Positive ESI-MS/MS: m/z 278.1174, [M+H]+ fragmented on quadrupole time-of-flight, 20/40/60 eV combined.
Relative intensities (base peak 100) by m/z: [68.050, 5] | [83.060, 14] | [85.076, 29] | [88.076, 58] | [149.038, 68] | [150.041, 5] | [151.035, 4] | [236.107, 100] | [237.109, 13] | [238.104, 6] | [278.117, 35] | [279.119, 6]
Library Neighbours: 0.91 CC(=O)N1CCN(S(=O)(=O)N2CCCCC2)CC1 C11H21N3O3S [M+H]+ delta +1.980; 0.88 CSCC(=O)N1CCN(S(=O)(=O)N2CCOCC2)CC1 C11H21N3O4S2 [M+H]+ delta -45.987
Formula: C10H19N3O4S
Precursor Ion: C10H20N3O4S+
Fragments: 236.107 C8H18N3O3S+, 149.038 C4H9N2O2S+, 88.076 C4H10NO+
Name: 1-[4-(morpholine-4-sulfonyl)piperazin-1-yl]ethan-1-one
Smiles: CC(=O)N1CCN(S(=O)(=O)N2CCOCC2)CC1
